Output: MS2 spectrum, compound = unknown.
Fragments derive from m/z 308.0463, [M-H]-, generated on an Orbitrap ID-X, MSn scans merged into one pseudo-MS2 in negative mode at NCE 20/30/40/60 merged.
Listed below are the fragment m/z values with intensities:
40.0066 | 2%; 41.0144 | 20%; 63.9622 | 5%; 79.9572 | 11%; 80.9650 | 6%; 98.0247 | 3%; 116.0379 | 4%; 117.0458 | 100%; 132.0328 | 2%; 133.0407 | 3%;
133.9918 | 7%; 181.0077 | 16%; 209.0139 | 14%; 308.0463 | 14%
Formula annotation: C11H11N5O4S. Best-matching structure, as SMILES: O=C(O)C1(NS(=O)(=O)c2ccc(-n3cnnn3)cc2)CC1.
